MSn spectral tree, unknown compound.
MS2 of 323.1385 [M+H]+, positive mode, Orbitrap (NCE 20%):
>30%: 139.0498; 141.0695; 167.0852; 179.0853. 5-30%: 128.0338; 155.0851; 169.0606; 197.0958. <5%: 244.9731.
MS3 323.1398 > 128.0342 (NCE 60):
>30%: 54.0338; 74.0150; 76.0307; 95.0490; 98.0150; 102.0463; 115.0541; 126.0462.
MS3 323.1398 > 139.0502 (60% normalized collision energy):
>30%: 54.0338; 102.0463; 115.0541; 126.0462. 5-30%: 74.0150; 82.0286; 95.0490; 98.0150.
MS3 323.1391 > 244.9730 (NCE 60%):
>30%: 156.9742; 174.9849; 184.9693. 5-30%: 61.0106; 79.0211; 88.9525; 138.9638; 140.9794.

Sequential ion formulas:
C19H19N2O3+ -(C13H12O)-> C6H7N2O2+
Q: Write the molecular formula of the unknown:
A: C19H18N2O3
Q: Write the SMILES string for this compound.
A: Cc1nc(C(=O)N2CC(OCc3cccc4ccccc34)C2)co1
